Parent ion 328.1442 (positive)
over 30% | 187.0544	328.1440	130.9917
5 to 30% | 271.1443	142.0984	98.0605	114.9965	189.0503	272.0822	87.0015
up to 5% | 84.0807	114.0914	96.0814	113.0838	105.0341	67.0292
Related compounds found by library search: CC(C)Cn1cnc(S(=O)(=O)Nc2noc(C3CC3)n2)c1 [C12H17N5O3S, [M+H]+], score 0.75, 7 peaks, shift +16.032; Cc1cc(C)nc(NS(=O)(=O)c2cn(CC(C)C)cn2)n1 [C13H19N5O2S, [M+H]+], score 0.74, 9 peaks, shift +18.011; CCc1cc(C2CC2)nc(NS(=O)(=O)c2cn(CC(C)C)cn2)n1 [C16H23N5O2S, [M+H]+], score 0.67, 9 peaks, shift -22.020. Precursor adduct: [M+H]+. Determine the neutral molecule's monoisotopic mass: 327.1365. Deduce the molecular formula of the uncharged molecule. C13H21N5O3S. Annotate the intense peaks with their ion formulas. 272.0822 C9H14N5O3S+, 187.0544 C7H11N2O2S+, 142.0984 C6H12N3O+, 130.9917 C3H3N2O2S+, 114.9965 C3H3N2OS+. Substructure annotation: sulfonamide; imidazole. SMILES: CCC(C)n1cnc(S(=O)(=O)Nc2noc(C(C)(C)C)n2)c1. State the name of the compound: 1-(butan-2-yl)-N-(5-tert-butyl-1,2,4-oxadiazol-3-yl)-1H-imidazole-4-sulfonamide. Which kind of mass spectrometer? Bruker timsTOF Pro 2. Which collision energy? 20/40/60 eV combined. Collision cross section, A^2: 182.5.
